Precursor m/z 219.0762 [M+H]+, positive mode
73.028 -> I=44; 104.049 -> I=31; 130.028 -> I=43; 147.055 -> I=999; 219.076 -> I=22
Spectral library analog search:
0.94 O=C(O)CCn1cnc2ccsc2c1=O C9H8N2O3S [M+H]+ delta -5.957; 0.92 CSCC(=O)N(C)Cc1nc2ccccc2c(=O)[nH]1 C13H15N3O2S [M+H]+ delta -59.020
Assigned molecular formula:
C11H10N2O3
Major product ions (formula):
147.055 C8H7N2O+, 130.028 C8H4NO+, 73.028 C3H5O2+
Class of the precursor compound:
Diazanaphthalenes
Detected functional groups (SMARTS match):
carboxylic acid; benzene ring; pyrimidine
SMILES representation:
n1(CCC(=O)O)cnc2ccccc2c1=O
Instrument:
Orbitrap ID-X
Energy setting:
NCE 45
